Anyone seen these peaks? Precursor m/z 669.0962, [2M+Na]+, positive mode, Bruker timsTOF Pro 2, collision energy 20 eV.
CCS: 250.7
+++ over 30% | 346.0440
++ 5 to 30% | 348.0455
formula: C14H11F2N3O2S
